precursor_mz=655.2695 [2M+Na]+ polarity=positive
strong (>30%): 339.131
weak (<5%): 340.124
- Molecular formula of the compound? C15H19F3N2O2
- Instrument: Bruker timsTOF Pro 2
- Which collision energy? 40 eV
- Collision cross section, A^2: 239.0
